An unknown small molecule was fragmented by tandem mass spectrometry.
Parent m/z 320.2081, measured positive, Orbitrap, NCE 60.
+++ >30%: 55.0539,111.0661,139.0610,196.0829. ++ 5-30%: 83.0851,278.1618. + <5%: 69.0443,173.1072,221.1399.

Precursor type [M+H]+; M(neutral) = 320.2081 - 1.0073 = 319.2008 Da.
Within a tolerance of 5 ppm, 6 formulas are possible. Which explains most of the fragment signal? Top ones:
C16H25N5O2 0.0 ppm, 100%
C16H33NOS2 +1.5 ppm, 82%
C11H26ClN9 +2.7 ppm, 72%
C13H26FN5O3 -3.6 ppm, 36%
C15H29NO6 +4.2 ppm, 17%
On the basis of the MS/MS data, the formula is C16H25N5O2 (0.0 ppm; 7 rings and double bonds).
Fragment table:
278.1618 C13H20N5O2+, loss of propene (C3H6)
196.0829 C7H10N5O2+, loss of C9H16
83.0851 C6H11+, loss of C10H15N5O2
55.0539 C4H7+, loss of C12H19N5O2
What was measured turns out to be CC(C)n1c(NC2CCCCC2)nc2c1c(=O)n(C)c(=O)n2C, i.e. C16H25N5O2.
